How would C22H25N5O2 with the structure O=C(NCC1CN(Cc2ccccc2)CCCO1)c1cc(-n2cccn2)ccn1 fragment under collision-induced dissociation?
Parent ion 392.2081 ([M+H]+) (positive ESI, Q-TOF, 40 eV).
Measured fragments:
91.055 100, 204.139 20, 144.057 12, 134.097 10, 172.051 9, 189.078 7, 245.104 7, 201.078 7
